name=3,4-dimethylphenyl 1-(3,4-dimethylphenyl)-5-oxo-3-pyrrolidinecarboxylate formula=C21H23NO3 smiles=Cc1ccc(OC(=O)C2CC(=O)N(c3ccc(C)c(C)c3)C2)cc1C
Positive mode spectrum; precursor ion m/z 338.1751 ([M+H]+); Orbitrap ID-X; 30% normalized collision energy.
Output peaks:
m/z (Th)     rel. int.    Ion
--------------------------------------
338.175      27           C21H24NO3+
216.102      9            C13H14NO2+
188.107      67           C12H14NO+
146.060      9            C9H8NO+
134.096      100          C9H12N+
123.080      5            C8H11O+
